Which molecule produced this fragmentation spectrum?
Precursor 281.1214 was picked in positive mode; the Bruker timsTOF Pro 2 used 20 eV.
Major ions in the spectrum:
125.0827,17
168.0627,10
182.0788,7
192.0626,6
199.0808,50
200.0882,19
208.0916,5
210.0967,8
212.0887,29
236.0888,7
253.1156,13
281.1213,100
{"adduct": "[M+H]+", "formula": "C13H14F2N4O", "smiles": "Fc1ccc(C2CN(Cc3c[nH]nn3)CCO2)c(F)c1", "name": "2-(2,4-difluorophenyl)-4-[(1H-1,2,3-triazol-4-yl)methyl]morpholine"}
